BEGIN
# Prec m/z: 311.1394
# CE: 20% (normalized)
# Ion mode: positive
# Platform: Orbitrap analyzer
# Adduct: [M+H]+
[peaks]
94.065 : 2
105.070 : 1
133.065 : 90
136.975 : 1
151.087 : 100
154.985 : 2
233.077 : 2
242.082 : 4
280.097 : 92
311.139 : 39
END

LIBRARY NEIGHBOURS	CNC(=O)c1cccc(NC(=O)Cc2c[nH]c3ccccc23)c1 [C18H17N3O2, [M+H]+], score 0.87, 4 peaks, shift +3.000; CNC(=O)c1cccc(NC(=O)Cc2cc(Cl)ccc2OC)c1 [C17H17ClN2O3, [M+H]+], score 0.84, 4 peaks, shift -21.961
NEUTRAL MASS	310.1317
CANDIDATE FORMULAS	C18H18N2O3 (+1.2 ppm), C12H24Cl2N4O (-1.9 ppm), C15H19FN2O4 (-2.5 ppm), C10H22N4O5S (+3.3 ppm); 21 CHNOPSFCl formulas within 5 ppm
FORMULA	C18H18N2O3
PRECURSOR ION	C18H19N2O3+
FRAGMENTS	280.097 C17H14NO3+; 151.087 C8H11N2O+; 133.065 C9H9O+
SMILES	CNC(=O)c1cccc(NC(=O)C2CCOc3ccccc32)c1
